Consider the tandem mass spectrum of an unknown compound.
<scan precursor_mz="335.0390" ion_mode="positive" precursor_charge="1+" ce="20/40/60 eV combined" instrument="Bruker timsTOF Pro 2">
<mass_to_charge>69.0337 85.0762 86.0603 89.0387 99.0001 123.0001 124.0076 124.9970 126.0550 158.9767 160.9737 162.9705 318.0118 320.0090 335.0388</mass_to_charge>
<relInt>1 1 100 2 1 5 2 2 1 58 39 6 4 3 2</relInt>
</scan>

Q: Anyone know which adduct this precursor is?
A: [M+H]+
Q: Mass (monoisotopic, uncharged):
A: 334.0310
Q: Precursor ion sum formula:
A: C13H17Cl2N2O2S+
Q: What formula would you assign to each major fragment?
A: 318.0118 C13H14Cl2NO2S+; 158.9767 C7H5Cl2+; 123.0001 C7H4Cl+; 86.0603 C4H8NO+
Q: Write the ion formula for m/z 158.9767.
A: C7H5Cl2+
Q: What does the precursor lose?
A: H3N (ammonia) to 318.0118
Q: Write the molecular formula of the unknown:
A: C13H16Cl2N2O2S
Q: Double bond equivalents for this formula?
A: 6
Q: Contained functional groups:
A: amide, thioether, benzene ring, aryl chloride
Q: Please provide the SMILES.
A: NC(=O)CCCNC(=O)CSCc1ccc(Cl)cc1Cl
